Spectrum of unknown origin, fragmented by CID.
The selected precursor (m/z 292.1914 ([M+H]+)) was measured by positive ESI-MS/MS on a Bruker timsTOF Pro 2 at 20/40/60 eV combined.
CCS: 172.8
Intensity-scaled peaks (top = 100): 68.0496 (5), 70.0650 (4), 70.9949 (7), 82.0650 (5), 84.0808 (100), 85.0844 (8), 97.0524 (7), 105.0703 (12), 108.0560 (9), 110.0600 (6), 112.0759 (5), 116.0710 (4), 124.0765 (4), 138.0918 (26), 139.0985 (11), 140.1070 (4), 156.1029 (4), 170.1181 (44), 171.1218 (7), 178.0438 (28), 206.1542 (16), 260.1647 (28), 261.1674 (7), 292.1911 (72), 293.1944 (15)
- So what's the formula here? C17H25NO3
- SMILES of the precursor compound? C1(Oc2c(C)cccc2C)CCN(C(=O)CCOC)CC1
